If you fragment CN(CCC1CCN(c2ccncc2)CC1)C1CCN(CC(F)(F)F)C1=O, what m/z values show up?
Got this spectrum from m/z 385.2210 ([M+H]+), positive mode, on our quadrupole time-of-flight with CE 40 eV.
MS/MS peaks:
'107.0608': 7, '108.0681': 3, '121.0766': 5, '133.0763': 6, '147.0917': 3, '161.1077': 6, '162.1156': 5, '175.1233': 6, '176.1308': 3, '189.1390': 72, '204.1502': 2, '209.0905': 2, '385.2215': 100
Ion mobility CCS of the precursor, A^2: 184.8
